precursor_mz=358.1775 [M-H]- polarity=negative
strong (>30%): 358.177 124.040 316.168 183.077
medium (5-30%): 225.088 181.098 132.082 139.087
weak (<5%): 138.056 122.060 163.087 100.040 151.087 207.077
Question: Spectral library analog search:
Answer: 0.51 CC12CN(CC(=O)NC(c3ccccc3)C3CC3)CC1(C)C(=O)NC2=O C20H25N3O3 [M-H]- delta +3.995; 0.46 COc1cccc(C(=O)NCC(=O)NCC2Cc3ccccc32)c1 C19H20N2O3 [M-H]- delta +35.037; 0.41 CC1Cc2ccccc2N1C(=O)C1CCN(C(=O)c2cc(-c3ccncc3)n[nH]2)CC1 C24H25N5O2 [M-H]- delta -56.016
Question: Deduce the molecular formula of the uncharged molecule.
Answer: C19H25N3O4
Question: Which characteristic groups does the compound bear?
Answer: amide, alcohol, benzene ring, pyrrolidine
Question: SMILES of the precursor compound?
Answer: c1ccc2c(c1)CC(C)N2C(=O)C(C)NC(=O)C1CC(O)CN1C(C)=O
Question: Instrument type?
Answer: Bruker timsTOF Pro 2
Question: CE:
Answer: 20 eV
Question: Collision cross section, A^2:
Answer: 185.9
